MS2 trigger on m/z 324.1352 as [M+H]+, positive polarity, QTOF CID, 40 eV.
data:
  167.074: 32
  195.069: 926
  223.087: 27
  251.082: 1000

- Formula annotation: C18H17N3O3
- Main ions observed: 251.082 C15H11N2O2+; 195.069 C13H9NO+; 167.074 C12H9N+
- Structure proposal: CN(C)C(=O)CNC(=O)c1cc(-c2ccco2)nc2ccccc12
- Name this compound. 2-{[2-(furan-2-yl)quinolin-4-yl]formamido}-N,N-dimethylacetamide
